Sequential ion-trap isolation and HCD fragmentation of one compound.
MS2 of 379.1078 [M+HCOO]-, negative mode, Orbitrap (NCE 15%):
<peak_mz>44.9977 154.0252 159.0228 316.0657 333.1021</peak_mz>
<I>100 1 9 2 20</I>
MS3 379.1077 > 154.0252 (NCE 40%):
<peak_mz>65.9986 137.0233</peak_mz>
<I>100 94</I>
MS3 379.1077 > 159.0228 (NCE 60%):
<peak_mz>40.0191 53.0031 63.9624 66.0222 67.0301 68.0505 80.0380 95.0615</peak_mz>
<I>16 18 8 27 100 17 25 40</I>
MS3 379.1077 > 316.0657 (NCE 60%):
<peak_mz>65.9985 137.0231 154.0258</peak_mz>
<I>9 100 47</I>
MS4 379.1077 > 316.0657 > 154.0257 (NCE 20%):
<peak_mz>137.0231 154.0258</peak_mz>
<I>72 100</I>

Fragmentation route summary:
C16H19N4O5S- -(C11H12N2O3)-> C5H7N2O2S-
Which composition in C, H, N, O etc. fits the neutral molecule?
C15H18N4O3S
Top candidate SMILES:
CCn1cc(S(=O)(=O)N2CCCc3c(C(N)=O)cccc32)cn1
